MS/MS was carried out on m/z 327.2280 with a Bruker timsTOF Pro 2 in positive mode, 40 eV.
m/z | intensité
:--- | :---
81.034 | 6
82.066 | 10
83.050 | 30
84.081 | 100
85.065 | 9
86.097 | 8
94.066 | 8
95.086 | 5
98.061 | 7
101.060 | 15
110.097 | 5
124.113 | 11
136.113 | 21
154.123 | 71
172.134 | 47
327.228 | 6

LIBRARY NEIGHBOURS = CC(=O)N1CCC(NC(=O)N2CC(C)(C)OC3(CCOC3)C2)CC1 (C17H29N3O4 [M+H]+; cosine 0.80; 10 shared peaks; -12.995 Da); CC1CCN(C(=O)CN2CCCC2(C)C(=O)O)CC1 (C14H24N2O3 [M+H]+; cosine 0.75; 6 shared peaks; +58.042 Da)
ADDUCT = [M+H]+
FORMULA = C17H30N2O4
SMILES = CC1(C)CN(C(=O)NCCCC2CCOC2)CC2(CCOC2)O1
